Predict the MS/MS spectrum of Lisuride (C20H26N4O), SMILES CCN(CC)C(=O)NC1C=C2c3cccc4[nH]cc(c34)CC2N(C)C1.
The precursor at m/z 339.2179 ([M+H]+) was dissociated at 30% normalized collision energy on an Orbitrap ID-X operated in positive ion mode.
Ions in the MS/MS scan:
266.129	3
223.123	100
221.107	19
194.096	2
192.081	10
180.081	3
